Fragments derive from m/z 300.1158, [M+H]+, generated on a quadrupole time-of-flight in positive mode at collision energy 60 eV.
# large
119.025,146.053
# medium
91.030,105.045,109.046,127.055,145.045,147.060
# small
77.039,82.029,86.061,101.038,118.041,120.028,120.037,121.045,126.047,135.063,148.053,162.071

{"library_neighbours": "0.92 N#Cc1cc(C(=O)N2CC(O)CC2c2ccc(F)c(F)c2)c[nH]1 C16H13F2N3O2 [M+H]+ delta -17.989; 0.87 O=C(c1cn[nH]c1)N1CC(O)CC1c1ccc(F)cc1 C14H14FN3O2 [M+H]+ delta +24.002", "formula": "C16H14FN3O2", "fragments": "146.053 C10H7F+, 145.045 C10H6F+, 109.046 C7H6F+, 105.045 C6H5N2+", "smiles": "N#Cc1cc(C(=O)N2CC(O)CC2c2ccc(F)cc2)c[nH]1"}
